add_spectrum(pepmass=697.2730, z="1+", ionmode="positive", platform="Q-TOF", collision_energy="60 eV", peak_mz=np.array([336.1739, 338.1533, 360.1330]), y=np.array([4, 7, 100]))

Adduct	[2M+Na]+
Neutral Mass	337.1426
Formula	C19H19N3O3
Fragments	360.1330 C19H19N3NaO3+
Rdbe	12
Smiles	COc1ccc(C(=O)N2CCCCC2c2nc3ccccc3o2)cn1
